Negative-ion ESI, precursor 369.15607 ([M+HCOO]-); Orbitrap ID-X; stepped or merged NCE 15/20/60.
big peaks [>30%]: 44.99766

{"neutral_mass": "324.1586", "candidate_formulas": "C10H21F5N4O2 (-1.9 ppm), C18H20N4O2 (-2.3 ppm), C15H26F2O3S (+2.5 ppm), C11H25N4O5P (+5.0 ppm); 18 CHNOPSFCl formulas within 5 ppm", "formula": "C18H20N4O2", "groups": "urea; benzene ring; furan; pyrazole", "smiles": "O=C(NCCc1ccccc1)NCCn1cc(-c2ccco2)cn1"}
